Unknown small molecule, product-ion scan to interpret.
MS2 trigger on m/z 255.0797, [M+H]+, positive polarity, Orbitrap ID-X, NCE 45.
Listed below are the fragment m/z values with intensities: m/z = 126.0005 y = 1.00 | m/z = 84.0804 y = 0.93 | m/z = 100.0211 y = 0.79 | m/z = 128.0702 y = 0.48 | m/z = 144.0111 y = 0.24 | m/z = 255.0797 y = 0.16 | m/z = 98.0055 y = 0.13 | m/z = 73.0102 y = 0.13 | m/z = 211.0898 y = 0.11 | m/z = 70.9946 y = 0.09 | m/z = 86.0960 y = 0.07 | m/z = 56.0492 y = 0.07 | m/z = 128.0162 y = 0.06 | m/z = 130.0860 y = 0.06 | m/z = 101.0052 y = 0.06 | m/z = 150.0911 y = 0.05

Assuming [M+H]+, subtracting the adduct gives 255.0797 - 1.0073 = 254.0724 Da for the neutral.
5 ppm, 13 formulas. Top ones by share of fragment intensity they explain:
C11H14N2O3S -0.4 ppm, 100%
C9H16F2N2S2 +0.5 ppm, 52%
C6H15ClN6OS +3.0 ppm, 61%
C8H15FN2O4S -4.9 ppm, 75%
We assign C11H14N2O3S, which fits the MS/MS peaks best (-0.4 ppm; RDBE = 6).
My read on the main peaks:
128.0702 C6H10NO2+, loss of C5H5NOS
126.0005 C5H4NOS+, loss of C6H11NO2
100.0211 C4H6NS+, loss of C7H9NO3
98.0055 C4H4NS+, loss of C7H11NO3
84.0804 C5H10N+, loss of C6H5NO3S; tetrahydropyridinium (piperidine type)
Structure: Cc1ncsc1C(=O)N1CCCCC1C(=O)O (C11H14N2O3S).
